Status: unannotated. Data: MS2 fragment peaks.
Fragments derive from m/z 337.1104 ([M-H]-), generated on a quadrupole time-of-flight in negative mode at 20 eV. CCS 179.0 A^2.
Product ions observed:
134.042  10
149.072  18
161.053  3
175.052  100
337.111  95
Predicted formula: C18H15FN4O2
Structure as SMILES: Cc1ccc(C(N)=O)cc1NC(=O)c1cc(F)ccc1-n1cccn1
